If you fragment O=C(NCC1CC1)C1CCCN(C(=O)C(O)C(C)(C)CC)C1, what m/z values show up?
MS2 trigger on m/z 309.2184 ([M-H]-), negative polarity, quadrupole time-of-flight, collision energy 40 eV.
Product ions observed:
110.060 | 0.09 C6H8NO-; 112.076 | 0.49 C6H10NO-; 144.103 | 0.09 C7H14NO2-; 152.107 | 0.27 C9H14NO-; 164.108 | 0.10 C10H14NO-; 181.134 | 1.00 C10H17N2O-
